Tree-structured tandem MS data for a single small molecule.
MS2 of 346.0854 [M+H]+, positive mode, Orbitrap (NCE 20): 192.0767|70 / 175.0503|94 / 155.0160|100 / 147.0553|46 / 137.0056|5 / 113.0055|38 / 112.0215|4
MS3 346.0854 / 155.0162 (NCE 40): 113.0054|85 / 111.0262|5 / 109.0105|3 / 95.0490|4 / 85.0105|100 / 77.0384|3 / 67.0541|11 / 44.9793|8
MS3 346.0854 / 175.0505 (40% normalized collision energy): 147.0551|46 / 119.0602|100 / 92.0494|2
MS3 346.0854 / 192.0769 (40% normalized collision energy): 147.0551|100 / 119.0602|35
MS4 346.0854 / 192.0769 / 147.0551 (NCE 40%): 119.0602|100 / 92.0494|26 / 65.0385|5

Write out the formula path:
C16H16N3O4S+, minus C9H9N3O2 gives C7H7O2S+
C16H16N3O4S+, minus C7H9NO2S gives C9H7N2O2+
C16H16N3O4S+, minus C7H6O2S gives C9H10N3O2+, minus CH3NO gives C8H7N2O+
1. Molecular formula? C16H15N3O4S
2. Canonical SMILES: O=C(O)CC(NC(=O)Cn1c(=O)[nH]c2ccccc21)c1cccs1
